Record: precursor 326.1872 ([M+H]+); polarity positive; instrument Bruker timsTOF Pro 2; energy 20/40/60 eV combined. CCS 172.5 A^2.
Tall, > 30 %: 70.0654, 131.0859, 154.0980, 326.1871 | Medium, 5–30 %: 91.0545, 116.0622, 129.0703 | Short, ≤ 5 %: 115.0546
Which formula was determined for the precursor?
C19H24N3O2+
MS2 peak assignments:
154.0980 C7H12N3O+, 131.0859 C10H11+, 70.0654 C4H8N+
How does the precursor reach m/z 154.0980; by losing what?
C12H12O
Provide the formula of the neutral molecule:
C19H23N3O2
Functional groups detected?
amide; benzene ring; pyrrolidine
Any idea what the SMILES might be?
Cc1nc(C2CCCN2C(=O)CC2CCCc3ccccc32)no1
Identified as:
1-[2-(5-methyl-1,2,4-oxadiazol-3-yl)pyrrolidin-1-yl]-2-(1,2,3,4-tetrahydronaphthalen-1-yl)ethan-1-one
